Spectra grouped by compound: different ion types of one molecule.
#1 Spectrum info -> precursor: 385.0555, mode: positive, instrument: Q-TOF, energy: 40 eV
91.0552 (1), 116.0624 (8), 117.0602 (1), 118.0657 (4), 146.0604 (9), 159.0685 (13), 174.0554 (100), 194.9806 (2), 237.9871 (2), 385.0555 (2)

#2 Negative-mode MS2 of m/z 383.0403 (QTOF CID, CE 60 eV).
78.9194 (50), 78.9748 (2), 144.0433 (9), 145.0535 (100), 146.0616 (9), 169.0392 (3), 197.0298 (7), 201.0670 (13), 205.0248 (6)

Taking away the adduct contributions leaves 384.0482 from 385.0555 as [M+H]+, 384.0476 from 383.0403 as [M-H]-.
FORMULA	C19H17BrN2O2
FRAGMENTS	from the [M+H]+ precursor, 174.0554 C10H8NO2+; 159.0685 C10H9NO+; 146.0604 C9H8NO+; 118.0657 C8H8N+; 116.0624 C9H8+
NAME	6-(5-bromo-1,2,3,4-tetrahydroisoquinoline-2-carbonyl)-1,2,3,4-tetrahydroquinolin-2-one
SMILES	O=C1CCc2cc(C(=O)N3CCc4c(Br)cccc4C3)ccc2N1
